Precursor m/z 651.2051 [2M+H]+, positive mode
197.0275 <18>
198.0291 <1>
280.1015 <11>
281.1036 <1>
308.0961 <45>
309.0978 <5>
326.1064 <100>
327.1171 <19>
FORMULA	C15H19NO5S
FRAGMENTS	326.1064 C15H20NO5S+, 308.0961 C15H18NO4S+, 197.0275 C9H9O3S+
SMILES	CCS(=O)(=O)c1ccc(C(=O)N2CCCC(C(=O)O)C2)cc1
INSTRUMENT	Bruker timsTOF Pro 2
COLLISION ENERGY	40 eV
CCS	237.4
